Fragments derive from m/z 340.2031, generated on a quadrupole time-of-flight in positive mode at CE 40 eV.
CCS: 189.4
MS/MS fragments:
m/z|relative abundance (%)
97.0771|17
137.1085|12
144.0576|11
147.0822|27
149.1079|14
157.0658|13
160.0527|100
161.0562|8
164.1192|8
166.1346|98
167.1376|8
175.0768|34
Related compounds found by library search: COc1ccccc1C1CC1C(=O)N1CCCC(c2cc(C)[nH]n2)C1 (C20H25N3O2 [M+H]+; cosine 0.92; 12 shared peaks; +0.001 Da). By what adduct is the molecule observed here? [M+H]+. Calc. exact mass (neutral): 339.1947. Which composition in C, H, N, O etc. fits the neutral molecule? C20H25N3O2. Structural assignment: COc1cccc(C2CC2C(=O)N2CCCC(c3cc(C)[nH]n3)C2)c1. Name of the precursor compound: 1-[2-(3-methoxyphenyl)cyclopropanecarbonyl]-3-(5-methyl-1H-pyrazol-3-yl)piperidine.
